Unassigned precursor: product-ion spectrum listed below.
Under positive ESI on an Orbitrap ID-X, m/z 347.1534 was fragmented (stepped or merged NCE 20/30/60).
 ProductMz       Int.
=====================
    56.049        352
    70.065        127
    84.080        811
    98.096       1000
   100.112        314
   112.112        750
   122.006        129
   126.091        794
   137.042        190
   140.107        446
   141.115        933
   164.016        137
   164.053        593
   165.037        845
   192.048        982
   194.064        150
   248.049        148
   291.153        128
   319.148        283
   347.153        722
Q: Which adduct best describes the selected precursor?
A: [M+H]+
Q: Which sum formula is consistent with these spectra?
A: C17H22N4O2S
Q: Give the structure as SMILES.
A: CC1CCN(C(=O)Cn2nnc3sc4c(c3c2=O)CCCC4)CC1
